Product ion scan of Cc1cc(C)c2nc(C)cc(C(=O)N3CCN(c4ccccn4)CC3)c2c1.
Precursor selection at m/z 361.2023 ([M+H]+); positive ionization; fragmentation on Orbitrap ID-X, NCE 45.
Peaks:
170.0963 100 C12H12N+
198.0912 89 C13H12NO+
172.1120 46 C12H14N+
361.2014 28 C22H25N4O+
241.1334 20 C15H17N2O+
147.0915 7 C9H11N2+
213.1385 6 C14H17N2+
121.0758 6 C7H9N2+
